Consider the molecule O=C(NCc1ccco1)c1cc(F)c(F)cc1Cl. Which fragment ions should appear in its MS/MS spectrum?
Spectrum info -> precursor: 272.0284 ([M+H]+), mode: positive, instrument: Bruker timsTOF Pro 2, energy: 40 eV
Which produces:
Abundant: 81.0337 [C5H5O+] 174.9773 [C7H2ClF2O+]
Less abundant: 146.9814 [C6H2ClF2+]
Low abundance: 131.0258
